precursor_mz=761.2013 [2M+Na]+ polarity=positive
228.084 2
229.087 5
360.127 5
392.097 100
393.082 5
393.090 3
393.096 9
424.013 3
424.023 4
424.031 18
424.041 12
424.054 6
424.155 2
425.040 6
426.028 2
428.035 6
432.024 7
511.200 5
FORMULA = C18H16FN5OS
SMILES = Cn1ccnc1C(NC(=O)Cc1cn2ccsc2n1)c1ccccc1F
INSTRUMENT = Bruker timsTOF Pro 2
COLLISION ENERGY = 40 eV
